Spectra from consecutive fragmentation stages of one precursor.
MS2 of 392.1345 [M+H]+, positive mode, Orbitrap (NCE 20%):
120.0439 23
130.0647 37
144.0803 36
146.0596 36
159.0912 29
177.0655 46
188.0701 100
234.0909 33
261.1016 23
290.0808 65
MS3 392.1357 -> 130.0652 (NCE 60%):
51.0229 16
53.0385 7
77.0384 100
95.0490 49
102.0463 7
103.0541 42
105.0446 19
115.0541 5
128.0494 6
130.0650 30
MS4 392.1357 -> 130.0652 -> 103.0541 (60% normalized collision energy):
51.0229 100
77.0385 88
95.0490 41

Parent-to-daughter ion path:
C20H18N5O4+ -(C11H10N4O4)-> C9H8N+ -(CHN)-> C8H7+
Which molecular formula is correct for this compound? C20H17N5O4. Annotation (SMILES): O=C(Cn1nnc2ccccc2c1=O)NC(Cc1c[nH]c2ccccc12)C(=O)O.
